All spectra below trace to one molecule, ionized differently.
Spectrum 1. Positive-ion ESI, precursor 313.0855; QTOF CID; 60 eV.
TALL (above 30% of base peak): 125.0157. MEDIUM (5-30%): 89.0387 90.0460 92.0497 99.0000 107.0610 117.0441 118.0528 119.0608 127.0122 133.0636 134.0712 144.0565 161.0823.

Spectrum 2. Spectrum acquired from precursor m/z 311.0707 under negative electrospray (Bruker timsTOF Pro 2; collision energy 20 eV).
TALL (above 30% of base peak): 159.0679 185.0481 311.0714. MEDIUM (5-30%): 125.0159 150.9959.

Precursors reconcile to 312.0782 from 313.0855 as [M+H]+; 312.0780 from 311.0707 as [M-H]-.
Q: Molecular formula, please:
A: C16H13ClN4O
Q: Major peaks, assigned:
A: from the [M+H]+ precursor, 161.0823 C8H9N4+, 125.0157 C7H6Cl+, 92.0497 C6H6N+, 90.0460 C7H6+, 89.0387 C7H5+
Q: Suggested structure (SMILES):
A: O=C(Cc1cccc(Cl)c1)Nc1cccc(-c2nnc[nH]2)c1
